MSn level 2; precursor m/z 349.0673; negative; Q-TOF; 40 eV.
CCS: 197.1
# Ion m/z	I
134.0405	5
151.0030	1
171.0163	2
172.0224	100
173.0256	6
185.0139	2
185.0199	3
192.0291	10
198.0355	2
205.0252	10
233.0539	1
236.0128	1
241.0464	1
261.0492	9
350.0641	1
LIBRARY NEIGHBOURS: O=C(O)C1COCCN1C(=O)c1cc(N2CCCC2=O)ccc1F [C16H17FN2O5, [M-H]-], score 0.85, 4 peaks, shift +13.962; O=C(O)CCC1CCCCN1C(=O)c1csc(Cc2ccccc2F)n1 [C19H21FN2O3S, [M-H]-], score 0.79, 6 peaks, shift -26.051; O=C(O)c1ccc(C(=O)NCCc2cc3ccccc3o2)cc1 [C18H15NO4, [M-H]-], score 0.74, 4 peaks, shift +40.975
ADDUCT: [M-H]-
FORMULA: C16H15FN2O4S
PRECURSOR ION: C16H14FN2O4S-
FRAGMENTS: 192.0291 C10H7FNS-; 172.0224 C10H6NS-
GROUPS: carboxylic acid, amide, benzene ring, morpholine, thiazole, aryl fluoride
SMILES: O=C(O)C1CN(C(=O)c2csc(Cc3ccccc3F)n2)CCO1
